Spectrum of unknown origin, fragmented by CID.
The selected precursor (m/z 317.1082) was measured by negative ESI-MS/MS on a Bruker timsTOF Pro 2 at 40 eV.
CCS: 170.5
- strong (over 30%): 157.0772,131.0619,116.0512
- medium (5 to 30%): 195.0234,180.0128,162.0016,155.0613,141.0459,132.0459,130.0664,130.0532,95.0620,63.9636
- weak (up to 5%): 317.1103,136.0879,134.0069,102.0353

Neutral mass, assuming [M-H]-: 317.1082 + 1.0073 = 318.1155 Da.
The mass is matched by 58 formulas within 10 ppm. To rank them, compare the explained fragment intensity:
C15H18N4O2S +1.4 ppm, 100%
C10H13F3N8O -3.0 ppm, 95%
C13H12F2N8 +0.6 ppm, 90%
C20H15FN2O -4.3 ppm, 90%
C15H15F5N2 -0.2 ppm, 89%
The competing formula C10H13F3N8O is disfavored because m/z 162.0016, explained by C15H18N4O2S as C8H4NOS-, is not a subformula ion of it.
Taking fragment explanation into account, C15H18N4O2S ranks highest (+1.4 ppm; RDBE 9).
Fragment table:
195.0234 C8H7N2O2S-, loss of C7H10N2
180.0128 C8H6NO2S-, loss of C7H11N3
162.0016 C8H4NOS-, loss of C7H13N3O
116.0512 C8H6N-, loss of C7H11N3O2S
95.0620 C5H7N2-, loss of C10H10N2O2S
63.9636 O2S-, loss of C15H17N4
Portions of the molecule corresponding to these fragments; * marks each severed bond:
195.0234 *NS(=O)(=O)c1ccc(C#N)cc1C
180.0128 *S(=O)(=O)c1ccc(C#N)cc1C
116.0512 *c1ccc(C#N)cc1C
95.0620 *c1cn(C)nc1C
On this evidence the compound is 4-cyano-N-[1-(1,3-dimethyl-1H-pyrazol-4-yl)ethyl]-2-methylbenzene-1-sulfonamide (C15H18N4O2S), SMILES Cn1cc(C(C)NS(=O)(=O)c2ccc(C#N)cc2C)c(C)n1.
